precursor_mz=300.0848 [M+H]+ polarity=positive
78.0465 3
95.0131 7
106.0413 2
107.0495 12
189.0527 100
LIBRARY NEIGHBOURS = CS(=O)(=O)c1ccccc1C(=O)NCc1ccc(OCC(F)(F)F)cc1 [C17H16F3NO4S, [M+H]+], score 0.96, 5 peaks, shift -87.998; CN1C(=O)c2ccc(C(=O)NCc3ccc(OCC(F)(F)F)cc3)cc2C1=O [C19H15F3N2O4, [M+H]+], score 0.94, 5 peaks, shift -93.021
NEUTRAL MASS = 299.0769
FORMULA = C14H12F3NO3
PRECURSOR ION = C14H13F3NO3+
DIAGNOSTIC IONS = 107.0495 = hydroxybenzyl
SMILES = O=C(NCc1ccc(OCC(F)(F)F)cc1)c1ccco1
INSTRUMENT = Bruker timsTOF Pro 2
COLLISION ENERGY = 40 eV
CCS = 166.3
